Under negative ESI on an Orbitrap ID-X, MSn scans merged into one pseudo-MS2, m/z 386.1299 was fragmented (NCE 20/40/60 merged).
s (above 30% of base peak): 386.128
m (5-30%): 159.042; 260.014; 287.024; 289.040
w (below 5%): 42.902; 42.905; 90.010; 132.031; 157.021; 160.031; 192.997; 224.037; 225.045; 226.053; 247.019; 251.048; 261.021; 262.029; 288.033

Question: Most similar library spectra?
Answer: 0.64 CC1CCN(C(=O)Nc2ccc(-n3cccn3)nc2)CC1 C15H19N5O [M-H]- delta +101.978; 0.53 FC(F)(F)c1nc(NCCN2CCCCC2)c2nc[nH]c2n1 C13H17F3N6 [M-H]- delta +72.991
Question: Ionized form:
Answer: [M-H]-
Question: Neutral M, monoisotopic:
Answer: 387.1374
Question: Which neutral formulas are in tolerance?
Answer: C18H19ClFN7 (-0.7 ppm), C13H16F3N9O2 (-1.9 ppm), C13H28Cl2N5O2P (+3.6 ppm), C12H23F2N5O5S (-4.2 ppm); 56 CHNOPSFCl formulas within 5 ppm
Question: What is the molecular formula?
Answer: C18H19ClFN7
Question: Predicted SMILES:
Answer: CN1CCC(Nc2ncc3ncnc(Nc4ccc(F)c(Cl)c4)c3n2)CC1
Question: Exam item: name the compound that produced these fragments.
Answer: Falnidamol
